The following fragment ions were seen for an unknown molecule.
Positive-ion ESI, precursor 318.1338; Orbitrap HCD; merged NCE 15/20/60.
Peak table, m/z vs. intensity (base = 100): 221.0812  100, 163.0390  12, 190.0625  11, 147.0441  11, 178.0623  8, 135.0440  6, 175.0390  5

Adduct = [M+H]+
Formula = C17H19NO5
Np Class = Alkaloids / Lysine alkaloids
Name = Piperlongumine
Smiles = COc1cc(C=CC(=O)N2CCC=CC2=O)cc(OC)c1OC
